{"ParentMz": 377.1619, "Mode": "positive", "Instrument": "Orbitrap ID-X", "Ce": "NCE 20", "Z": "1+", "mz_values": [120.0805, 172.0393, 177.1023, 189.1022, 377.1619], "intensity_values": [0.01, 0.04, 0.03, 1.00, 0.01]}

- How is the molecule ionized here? [M+H-H2O]+
- Formula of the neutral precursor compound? C21H22N4O4
- Which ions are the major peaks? 189.1022 C11H13N2O+, 172.0393 C10H6NO2+
- Functional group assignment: amide; alcohol; benzene ring; piperidine; pyrazole
- In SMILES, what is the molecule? Cn1cc2c(n1)C(O)CC1(CCN(C(=O)c3ccc(-c4cnco4)cc3)CC1)O2
- Record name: 2'-methyl-1-[4-(1,3-oxazol-5-yl)benzoyl]-6',7'-dihydro-2'H-spiro[piperidine-4,5'-pyrano[3,2-c]pyrazol]-7'-ol
